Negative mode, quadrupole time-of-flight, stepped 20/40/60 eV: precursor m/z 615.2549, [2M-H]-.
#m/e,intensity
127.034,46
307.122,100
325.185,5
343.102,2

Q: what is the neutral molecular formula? C14H20N4O2S. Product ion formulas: 127.034 C5H7N2S-. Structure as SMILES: Cc1nc(NC(=O)NCC2CC(=O)N(C3CC3)C2)sc1C.
